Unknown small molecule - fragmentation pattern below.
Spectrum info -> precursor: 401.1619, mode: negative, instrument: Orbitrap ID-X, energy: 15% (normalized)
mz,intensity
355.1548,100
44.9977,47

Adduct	[M+HCOO]-
Neutral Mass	356.1637
Precursor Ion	C23H21N4O3-
Fragments	355.1548 C22H19N4O-
Neutral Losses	CH2O2 (formic acid from the adduct) to 355.1548
Formula	C22H20N4O
Rdbe	15
Class	Diphenylethers
Groups	aniline nitrogen; benzene ring; pyrimidine
Smiles	Nc1ccc2ncnc(NCCc3ccc(Oc4ccccc4)cc3)c2c1
